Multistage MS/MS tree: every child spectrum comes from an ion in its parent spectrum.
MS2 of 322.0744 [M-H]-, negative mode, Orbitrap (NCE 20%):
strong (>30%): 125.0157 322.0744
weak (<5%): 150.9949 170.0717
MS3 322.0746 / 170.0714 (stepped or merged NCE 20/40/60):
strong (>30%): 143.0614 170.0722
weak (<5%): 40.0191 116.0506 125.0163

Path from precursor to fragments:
C18H13ClN3O-, minus C8H5ClO gives C10H8N3-
- Best-fit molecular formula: C18H14ClN3O
- Resolved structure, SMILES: c1(CC(=O)Nc2cnc(-c3ccccc3)nc2)ccc(Cl)cc1
